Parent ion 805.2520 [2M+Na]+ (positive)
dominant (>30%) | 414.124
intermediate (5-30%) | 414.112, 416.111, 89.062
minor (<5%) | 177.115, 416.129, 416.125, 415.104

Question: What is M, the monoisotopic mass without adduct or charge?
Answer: 391.1314
Question: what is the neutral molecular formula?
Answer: C17H21N5O4S
Question: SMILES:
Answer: CCc1noc2ncc(S(=O)(=O)NC3CCCOC3c3cnn(C)c3)cc12
Question: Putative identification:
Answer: 3-ethyl-N-[(2R,3S)-2-(1-methyl-1H-pyrazol-4-yl)oxan-3-yl]-[1,2]oxazolo[5,4-b]pyridine-5-sulfonamide
Question: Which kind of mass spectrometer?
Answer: Bruker timsTOF Pro 2
Question: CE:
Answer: 40 eV
Question: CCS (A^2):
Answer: 270.6
